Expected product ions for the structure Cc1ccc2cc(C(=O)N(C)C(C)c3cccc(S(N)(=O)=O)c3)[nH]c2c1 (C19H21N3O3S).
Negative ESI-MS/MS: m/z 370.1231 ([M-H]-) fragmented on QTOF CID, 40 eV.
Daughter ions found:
(79.981, 6.6) (H2NO2S-);
(118.067, 5.2) (C8H8N-);
(129.059, 4.3) (C9H7N-);
(130.066, 26.3) (C9H8N-);
(149.108, 8.3);
(156.012, 2.6) (C6H6NO2S-);
(175.087, 8.4) (C10H11N2O-);
(182.029, 40.0) (C8H8NO2S-);
(187.088, 14.6) (C11H11N2O-);
(211.055, 3.2) (C9H11N2O2S-);
(213.071, 100.0) (C9H13N2O2S-);
(224.027, 3.3);
(239.050, 5.3) (C10H11N2O3S-);
(271.124, 11.3) (C19H15N2-);
(275.118, 2.7) (C18H15N2O-);
(313.102, 9.5) (C17H17N2O2S-);
(339.081, 5.2) (C18H15N2O3S-);
(370.121, 2.9) (C19H20N3O3S-)
